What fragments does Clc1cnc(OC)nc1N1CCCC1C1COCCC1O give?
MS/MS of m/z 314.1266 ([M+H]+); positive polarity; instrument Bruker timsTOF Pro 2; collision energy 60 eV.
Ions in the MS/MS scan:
#mass,Relative,Ion
143.001,1.00,C5H4ClN2O+
172.028,0.35,C6H7ClN3O+
79.055,0.22,C6H7+
77.040,0.20,C6H5+
160.028,0.18,C5H7ClN3O+
91.055,0.15,C7H7+
115.006,0.15,C4H4ClN2+
158.012,0.13,C5H5ClN3O+
128.986,0.12,C4H2ClN2O+
87.996,0.09,
129.022,0.08,
116.014,0.08,
